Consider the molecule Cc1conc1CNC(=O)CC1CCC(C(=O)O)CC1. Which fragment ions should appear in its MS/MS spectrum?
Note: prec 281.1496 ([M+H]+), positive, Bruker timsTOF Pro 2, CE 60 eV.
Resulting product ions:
67.0552 (int. 17)
68.0509 (int. 5)
77.0393 (int. 19)
79.0552 (int. 46)
81.0706 (int. 100)
84.0453 (int. 5)
93.0703 (int. 15)
95.0861 (int. 77)
96.0451 (int. 52)
105.0699 (int. 4)
113.0718 (int. 13)
114.0547 (int. 3)
